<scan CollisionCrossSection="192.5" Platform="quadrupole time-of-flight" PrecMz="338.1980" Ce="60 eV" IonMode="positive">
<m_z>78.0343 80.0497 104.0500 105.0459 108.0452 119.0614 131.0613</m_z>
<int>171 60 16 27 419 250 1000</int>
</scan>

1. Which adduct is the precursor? [M+H]+
2. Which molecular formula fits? C19H23N5O
3. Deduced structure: Cn1cccc1C(=O)NC1CCN(Cc2cnc3ccccn23)CC1
